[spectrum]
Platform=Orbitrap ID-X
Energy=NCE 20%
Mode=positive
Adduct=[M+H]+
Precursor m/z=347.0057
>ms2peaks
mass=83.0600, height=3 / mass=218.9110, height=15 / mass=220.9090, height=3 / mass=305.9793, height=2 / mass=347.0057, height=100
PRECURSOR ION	C12H16BrN2O3S+
FRAGMENTS	218.9110 C6H4BrO2S+, 83.0600 C4H7N2+
FORMULA	C12H15BrN2O3S
GROUPS	sulfonamide, benzene ring, aryl bromide
SMILES	CCOc1ccc(Br)cc1S(=O)(=O)N1CCN=C1C
